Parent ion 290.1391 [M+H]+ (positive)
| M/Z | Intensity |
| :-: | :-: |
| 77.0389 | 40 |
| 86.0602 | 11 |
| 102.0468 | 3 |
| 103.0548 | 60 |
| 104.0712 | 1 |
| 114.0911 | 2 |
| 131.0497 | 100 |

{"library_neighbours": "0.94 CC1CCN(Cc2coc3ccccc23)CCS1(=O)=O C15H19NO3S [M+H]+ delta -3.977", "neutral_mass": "289.1314", "formula": "C16H19NO4", "smiles": "O=C(Cc1coc2ccccc12)N1CCOCC1CCO", "instrument": "Bruker timsTOF Pro 2", "collision_energy": "60 eV", "ccs": "164.4"}
